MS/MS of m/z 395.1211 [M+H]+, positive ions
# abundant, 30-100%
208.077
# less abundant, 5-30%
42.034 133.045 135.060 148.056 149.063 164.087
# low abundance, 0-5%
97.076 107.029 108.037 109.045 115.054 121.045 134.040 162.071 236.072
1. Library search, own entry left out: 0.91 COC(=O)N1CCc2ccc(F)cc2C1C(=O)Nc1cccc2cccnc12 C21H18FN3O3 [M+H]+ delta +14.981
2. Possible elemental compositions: C18H28Cl2O3S (+0.5 ppm), C19H17F3N2O4 (-0.6 ppm), C11H21F3N4O6S (+1.1 ppm); 95 CHNOPSFCl formulas within 5 ppm
3. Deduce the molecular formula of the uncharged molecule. C19H17F3N2O4
4. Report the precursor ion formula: C19H18F3N2O4+
5. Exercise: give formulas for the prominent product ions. 208.077 C11H11FNO2+, 164.087 C10H11FN+, 149.063 C9H8FN+, 148.056 C9H7FN+, 135.060 C9H8F+, 133.045 C9H6F+, 107.029 C7H4F+, 42.034 C2H4N+
6. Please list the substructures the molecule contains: amide; methoxy; carbamate; benzene ring; aryl fluoride
7. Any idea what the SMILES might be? COC(=O)N1CCc2ccc(F)cc2C1C(=O)Nc1cccc(OC(F)F)c1
8. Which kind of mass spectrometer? Orbitrap ID-X, MSn scans merged into one pseudo-MS2
9. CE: merged NCE 15/20/40/60
